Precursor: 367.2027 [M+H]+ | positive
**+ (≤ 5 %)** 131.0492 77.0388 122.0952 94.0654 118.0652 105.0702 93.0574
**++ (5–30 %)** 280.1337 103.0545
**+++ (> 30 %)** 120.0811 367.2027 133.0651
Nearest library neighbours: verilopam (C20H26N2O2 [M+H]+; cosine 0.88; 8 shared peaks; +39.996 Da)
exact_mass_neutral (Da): 366.1943
Which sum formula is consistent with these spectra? C22H26N2O3
Can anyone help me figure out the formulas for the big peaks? 280.1337 C18H18NO2+; 133.0651 C9H9O+; 131.0492 C9H7O+; 120.0811 C8H10N+; 103.0545 C8H7+
Which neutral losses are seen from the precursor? C4H9NO (morpholine) to 280.1337
What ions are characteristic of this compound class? 77.0388 = phenyl
List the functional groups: amide, tertiary amine, benzene ring, morpholine
Which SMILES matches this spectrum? O=C(Cc1ccc2c(c1)CCO2)Nc1ccc(CCN2CCOCC2)cc1
Which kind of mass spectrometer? Bruker timsTOF Pro 2
Energy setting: 20/40/60 eV combined
CCS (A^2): 198.7
